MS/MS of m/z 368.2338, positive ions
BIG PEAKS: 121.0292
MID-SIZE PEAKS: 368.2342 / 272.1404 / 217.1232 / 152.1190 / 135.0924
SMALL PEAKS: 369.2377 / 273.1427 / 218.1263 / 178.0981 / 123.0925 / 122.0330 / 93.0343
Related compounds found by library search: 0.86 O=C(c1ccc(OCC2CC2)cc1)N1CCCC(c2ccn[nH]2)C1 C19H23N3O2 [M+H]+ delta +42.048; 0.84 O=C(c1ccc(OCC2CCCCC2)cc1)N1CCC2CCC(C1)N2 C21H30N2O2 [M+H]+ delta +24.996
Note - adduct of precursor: [M+H]+
Neutral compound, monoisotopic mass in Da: 367.2260
Formulas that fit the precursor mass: C22H29N3O2 (+1.5 ppm), C14H33N5O4S (+3.3 ppm), C19H30F5N (-9.0 ppm); 33 CHNOPSFCl formulas within 10 ppm
Chemical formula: C22H29N3O2
Molecular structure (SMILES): Cn1cc(C2CCN(C(=O)c3ccc(OCC4CCCCC4)cc3)C2)cn1
Putative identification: 4-{1-[4-(cyclohexylmethoxy)benzoyl]pyrrolidin-3-yl}-1-methyl-1H-pyrazole
Which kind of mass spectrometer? Bruker timsTOF Pro 2
Collision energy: 40 eV
Collision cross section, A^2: 205.8
